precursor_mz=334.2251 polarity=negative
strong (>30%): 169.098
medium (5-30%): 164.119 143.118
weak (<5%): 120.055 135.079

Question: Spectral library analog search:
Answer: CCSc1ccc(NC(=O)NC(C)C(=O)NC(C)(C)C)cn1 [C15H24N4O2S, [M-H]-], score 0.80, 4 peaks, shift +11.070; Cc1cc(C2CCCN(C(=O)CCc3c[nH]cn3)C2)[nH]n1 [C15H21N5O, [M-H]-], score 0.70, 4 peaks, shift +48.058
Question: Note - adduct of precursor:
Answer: [M-H]-
Question: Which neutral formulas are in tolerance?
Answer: C17H29N5O2 (+0.7 ppm), C15H28F3N5 (+8.0 ppm), C14H33N5O2S (-9.3 ppm); 10 CHNOPSFCl formulas within 10 ppm
Question: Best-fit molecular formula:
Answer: C17H29N5O2
Question: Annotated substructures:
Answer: amide, urea, pyridine
Question: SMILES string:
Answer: CCC(C)NC(=O)C(C)NC(=O)Nc1ccc(N(CC)CC)nc1
Question: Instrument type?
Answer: Bruker timsTOF Pro 2
Question: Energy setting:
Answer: 20 eV
Question: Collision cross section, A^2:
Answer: 190.3
